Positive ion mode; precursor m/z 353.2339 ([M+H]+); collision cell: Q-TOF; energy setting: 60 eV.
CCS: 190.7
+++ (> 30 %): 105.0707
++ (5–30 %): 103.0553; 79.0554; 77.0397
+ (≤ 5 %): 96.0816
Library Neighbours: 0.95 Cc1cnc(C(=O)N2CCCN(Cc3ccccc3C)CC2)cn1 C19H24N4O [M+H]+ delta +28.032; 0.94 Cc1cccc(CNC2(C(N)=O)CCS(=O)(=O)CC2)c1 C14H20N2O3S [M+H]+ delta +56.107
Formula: C21H28N4O
Precursor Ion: C21H29N4O+
Smiles: CC(=O)N(Cc1cncnc1)C1CCCN(Cc2ccc(C)cc2)CC1
Name: N-{1-[(4-methylphenyl)methyl]azepan-4-yl}-N-[(pyrimidin-5-yl)methyl]acetamide
